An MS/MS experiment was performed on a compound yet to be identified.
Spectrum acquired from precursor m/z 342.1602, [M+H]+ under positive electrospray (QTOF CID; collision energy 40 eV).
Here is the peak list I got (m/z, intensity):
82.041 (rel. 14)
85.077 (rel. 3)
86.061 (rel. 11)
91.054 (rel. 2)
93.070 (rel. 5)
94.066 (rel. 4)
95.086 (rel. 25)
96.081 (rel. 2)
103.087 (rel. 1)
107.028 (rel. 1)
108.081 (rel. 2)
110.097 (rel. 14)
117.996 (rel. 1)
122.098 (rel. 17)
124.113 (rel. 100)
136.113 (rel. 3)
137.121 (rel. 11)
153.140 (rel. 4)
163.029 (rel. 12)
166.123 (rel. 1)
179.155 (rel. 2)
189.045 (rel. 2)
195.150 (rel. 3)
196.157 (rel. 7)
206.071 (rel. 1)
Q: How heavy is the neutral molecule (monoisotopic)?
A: 341.1522
Q: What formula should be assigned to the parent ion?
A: C14H24N5O3S+
Q: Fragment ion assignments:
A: 137.121 C9H15N+; 124.113 C8H14N+; 122.098 C8H12N+; 110.097 C7H12N+; 95.086 C7H11+; 93.070 C7H9+; 86.061 C4H8NO+; 82.041 C3H4N3+
Q: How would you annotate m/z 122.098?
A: C8H12N+
Q: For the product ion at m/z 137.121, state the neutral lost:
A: C5H9N4O3S
Q: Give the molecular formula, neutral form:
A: C14H23N5O3S
Q: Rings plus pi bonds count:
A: 6
Q: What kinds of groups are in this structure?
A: amide, sulfonamide, piperazine
Q: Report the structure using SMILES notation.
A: CC(=O)N1CCN(S(=O)(=O)c2cnnn2C)CC12CCCCC2
Q: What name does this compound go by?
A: 1-{4-[(1-methyl-1H-1,2,3-triazol-5-yl)sulfonyl]-1,4-diazaspiro[5.5]undecan-1-yl}ethan-1-one
